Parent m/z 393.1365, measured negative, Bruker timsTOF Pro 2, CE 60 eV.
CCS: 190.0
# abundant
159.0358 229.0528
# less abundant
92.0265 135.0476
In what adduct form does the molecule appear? [M-H]-. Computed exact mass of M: 394.1441. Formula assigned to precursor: C21H18FN4O3-. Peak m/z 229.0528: C11H6FN4O-. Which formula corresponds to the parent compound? C21H19FN4O3. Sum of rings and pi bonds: 14. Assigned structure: n1(CC(O)COCc2ccccc2)cnc2c(cnn2-c2ccc(F)cc2)c1=O.
